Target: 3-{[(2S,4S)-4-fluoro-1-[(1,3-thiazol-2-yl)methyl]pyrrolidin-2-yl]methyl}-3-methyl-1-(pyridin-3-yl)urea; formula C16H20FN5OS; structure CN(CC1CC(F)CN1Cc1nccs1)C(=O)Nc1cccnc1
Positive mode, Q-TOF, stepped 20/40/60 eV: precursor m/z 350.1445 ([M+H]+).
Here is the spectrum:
strong (>30%): 121.0400 [C6H5N2O+] 199.0705 [C9H12FN2S+] 230.1128 [C10H17FN3S+]
medium (5-30%): 98.0062 [C4H4NS+] 102.0715 [C5H9FN+] 112.0218 [C5H6NS+] 114.0715 [C6H9FN+] 145.1141 [C7H14FN2+] 350.1452 [C16H21FN5OS+]
weak (<5%): 78.0339 [C5H4N+] 80.0499 [C5H6N+] 82.0656 [C5H8N+] 86.0062 [C3H4NS+] 94.0653 [C6H8N+] 116.0870 [C6H11FN+] 125.1076 [C7H13N2+] 201.0676 232.1090
CCS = 176.0
